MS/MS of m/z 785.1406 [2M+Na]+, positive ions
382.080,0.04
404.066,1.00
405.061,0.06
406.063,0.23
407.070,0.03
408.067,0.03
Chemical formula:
C16H17Cl2N5O2
Which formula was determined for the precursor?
C32H34Cl4N10NaO4+
Degrees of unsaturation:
10
Instrument:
Bruker timsTOF Pro 2
Energy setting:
20 eV
Collision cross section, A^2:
263.9
